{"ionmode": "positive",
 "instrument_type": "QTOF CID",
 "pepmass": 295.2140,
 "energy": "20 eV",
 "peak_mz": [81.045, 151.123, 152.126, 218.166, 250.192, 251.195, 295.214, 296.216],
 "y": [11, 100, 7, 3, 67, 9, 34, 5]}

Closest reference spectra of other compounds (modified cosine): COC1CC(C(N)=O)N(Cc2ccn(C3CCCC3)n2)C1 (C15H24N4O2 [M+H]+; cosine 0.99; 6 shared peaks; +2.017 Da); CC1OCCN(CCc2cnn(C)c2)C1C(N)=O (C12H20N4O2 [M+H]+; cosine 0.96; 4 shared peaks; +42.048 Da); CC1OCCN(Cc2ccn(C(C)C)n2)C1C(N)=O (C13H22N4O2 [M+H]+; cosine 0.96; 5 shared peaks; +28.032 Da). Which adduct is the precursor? [M+H]+. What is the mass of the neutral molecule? 294.2056. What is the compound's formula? C15H26N4O2. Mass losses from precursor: CH3NO (formamide (or NH3 + CO)) to 250.192. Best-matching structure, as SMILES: CCC(CC)n1ccc(CN2CC(OC)CC2C(N)=O)n1. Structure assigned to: (2S,4S)-4-methoxy-1-{[1-(pentan-3-yl)-1H-pyrazol-3-yl]methyl}pyrrolidine-2-carboxamide.
